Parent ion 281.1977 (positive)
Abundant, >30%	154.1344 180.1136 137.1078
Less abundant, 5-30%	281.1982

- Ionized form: [M+H]+
- Which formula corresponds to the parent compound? C14H24N4O2
- Identify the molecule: 3-{[1-(2-methylpropyl)-1H-imidazol-2-yl]methyl}-1-(oxan-3-yl)urea
- Elucidated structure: c1(CNC(=O)NC2CCCOC2)nccn1CC(C)C
- Instrument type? Bruker timsTOF Pro 2
- Which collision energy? 20 eV
- Collision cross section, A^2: 171.8
